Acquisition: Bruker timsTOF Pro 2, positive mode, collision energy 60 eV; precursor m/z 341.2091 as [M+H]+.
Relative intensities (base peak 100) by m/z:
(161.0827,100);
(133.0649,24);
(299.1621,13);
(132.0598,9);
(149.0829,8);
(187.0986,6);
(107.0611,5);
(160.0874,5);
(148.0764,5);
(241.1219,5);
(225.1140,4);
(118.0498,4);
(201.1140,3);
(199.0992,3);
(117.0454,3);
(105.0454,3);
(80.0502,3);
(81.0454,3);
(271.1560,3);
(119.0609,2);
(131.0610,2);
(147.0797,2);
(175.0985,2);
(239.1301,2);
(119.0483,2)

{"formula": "C18H24N6O", "smiles": "CC(C)n1cc(C2CN(c3ccnc4c3cnn4C)CC2CO)cn1"}
